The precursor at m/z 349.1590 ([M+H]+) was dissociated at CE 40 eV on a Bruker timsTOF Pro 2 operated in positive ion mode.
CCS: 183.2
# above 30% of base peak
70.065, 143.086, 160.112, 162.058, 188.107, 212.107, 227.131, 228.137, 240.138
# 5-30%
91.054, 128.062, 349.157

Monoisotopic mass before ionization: 348.1508. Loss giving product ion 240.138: C2H7NO2S. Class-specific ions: 70.065 = pyrrolinium (proline/pyrrolidine immonium). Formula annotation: C18H24N2O3S. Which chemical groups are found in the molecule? sulfonamide, benzene ring, pyrrolidine. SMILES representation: CCS(=O)(=O)N1CCCC1c1nc(-c2ccccc2)c(C(C)C)o1.
